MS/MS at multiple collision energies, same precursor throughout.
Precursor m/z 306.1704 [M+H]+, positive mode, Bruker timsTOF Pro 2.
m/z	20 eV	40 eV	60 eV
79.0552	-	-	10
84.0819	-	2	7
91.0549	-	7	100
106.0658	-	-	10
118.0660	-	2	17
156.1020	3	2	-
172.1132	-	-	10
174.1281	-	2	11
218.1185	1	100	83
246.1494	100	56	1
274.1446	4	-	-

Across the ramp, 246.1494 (C15H20NO2+) is the base peak at the low end and 91.0549 (C7H7+) at the high end.
1. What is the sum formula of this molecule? C17H23NO4
2. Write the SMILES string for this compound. CCOC(=O)C1CCCN(C(=O)C(OC)c2ccccc2)C1
